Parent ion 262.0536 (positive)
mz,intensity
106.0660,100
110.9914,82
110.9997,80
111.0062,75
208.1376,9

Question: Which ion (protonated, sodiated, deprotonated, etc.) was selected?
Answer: [M+H]+
Question: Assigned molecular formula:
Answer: C13H11NO3S
Question: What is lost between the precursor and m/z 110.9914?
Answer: C8H9NO2
Question: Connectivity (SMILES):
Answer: O=C(NC(C(=O)O)c1ccccc1)c1cccs1
Question: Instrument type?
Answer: Bruker timsTOF Pro 2
Question: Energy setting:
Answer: 20 eV
